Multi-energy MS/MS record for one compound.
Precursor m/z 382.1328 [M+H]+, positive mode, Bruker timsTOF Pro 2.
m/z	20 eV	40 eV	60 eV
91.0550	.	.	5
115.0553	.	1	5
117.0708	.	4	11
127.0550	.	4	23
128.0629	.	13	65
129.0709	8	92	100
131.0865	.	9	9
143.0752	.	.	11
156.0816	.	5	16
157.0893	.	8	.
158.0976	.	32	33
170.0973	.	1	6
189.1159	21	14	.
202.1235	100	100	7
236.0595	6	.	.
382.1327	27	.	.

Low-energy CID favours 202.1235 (C13H16NO+), whereas high-energy CID favours 129.0709 (C10H9+).
Can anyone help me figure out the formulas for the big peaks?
202.1235 C13H16NO+, 158.0976 C11H12N+, 156.0816 C11H10N+, 143.0752 C10H9N+, 129.0709 C10H9+, 128.0629 C10H8+, 127.0550 C10H7+, 117.0708 C9H9+
Proposed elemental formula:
C21H20ClN3O2
Can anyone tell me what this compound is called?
4'-{[3-(4-chlorophenyl)-1,2,4-oxadiazol-5-yl]methyl}-2,3-dihydrospiro[indene-1,2'-morpholine]
Write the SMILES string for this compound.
Clc1ccc(-c2noc(CN3CCOC4(CCc5ccccc54)C3)n2)cc1
